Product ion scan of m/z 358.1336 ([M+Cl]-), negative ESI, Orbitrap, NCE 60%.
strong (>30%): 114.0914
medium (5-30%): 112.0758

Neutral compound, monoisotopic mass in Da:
323.1645
What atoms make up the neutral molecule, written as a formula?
C16H22FN3O3
Suggested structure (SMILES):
c1cc(NC(=O)OC2CCCC(NC(=O)NCC)C2)ccc1F
